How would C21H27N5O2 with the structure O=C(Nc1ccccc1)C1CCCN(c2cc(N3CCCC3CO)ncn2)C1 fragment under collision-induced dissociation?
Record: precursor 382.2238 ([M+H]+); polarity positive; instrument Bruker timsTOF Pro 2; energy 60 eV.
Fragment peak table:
149.082 (35%) <C7H9N4+>; 161.086 (56%); 177.114 (42%) <C9H13N4+>; 189.114 (74%) <C10H13N4+>; 202.122 (47%); 203.128 (51%) <C11H15N4+>; 207.125 (55%) <C10H15N4O+>; 215.130 (52%) <C12H15N4+>; 221.140 (36%) <C11H17N4O+>; 233.140 (94%) <C12H17N4O+>; 261.171 (100%) <C14H21N4O+>; 271.155 (38%) <C15H19N4O+>
